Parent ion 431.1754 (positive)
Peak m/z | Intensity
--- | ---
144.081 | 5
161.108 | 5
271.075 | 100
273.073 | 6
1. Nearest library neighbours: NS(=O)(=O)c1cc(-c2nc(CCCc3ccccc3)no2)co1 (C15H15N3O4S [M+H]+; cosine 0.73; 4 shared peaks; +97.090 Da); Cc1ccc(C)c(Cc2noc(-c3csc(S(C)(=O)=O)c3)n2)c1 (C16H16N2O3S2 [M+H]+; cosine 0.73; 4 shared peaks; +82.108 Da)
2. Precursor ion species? [M+H]+
3. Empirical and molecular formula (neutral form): C21H26N4O4S
4. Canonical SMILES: c1(CCNC(=O)Cn2cc(S(=O)(=O)N(CC)CC)ccc2=O)c[nH]c2ccccc12
5. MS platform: Bruker timsTOF Pro 2
6. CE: 20 eV
7. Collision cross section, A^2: 193.6
